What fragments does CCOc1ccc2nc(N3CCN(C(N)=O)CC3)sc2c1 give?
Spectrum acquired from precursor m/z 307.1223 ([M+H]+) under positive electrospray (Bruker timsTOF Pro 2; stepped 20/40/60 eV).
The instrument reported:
+++ over 30%: m/z 193.043 [C9H9N2OS+] 264.117 [C13H18N3OS+] 290.096 [C14H16N3O2S+] 307.122 [C14H19N4O2S+]
++ 5 to 30%: m/z 125.006 152.017 [C7H6NOS+] 165.018 166.030 191.028 [C9H7N2OS+] 192.035 [C9H8N2OS+] 221.074 [C11H13N2OS+] 262.065 [C12H12N3O2S+]
